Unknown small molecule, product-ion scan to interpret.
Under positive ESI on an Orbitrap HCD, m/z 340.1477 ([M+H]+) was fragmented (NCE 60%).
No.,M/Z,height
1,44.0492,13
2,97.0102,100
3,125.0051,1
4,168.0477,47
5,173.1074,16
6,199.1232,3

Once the [M+H]+ adduct is accounted for, M = 340.1477 - 1.0073 = 339.1404 Da.
23 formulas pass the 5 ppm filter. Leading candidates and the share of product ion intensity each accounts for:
C19H21N3OS -0.3 ppm, 100%
C9H19F2N9OS +0.9 ppm, 100%
C16H22FN3O2S -3.7 ppm, 100%
Tied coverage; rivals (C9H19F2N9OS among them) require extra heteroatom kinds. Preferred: C19H21N3OS, -0.3 ppm, RDBE 11.
Fragments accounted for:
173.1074 C11H13N2+, loss of C8H9NOS
168.0477 C8H10NOS+, loss of C11H12N2
97.0102 C5H5S+, loss of C14H17N3O
44.0492 C2H6N+, loss of C17H16N2OS
These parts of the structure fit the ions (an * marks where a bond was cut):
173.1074 *n1nc(C)c(-c2ccccc2)c1C
168.0477 *CCNC(=O)Cc1cccs1
97.0102 *Cc1cccs1
Confirmed: c1ccccc1-c1c(C)nn(CCNC(=O)Cc2cccs2)c1C (C19H21N3OS).
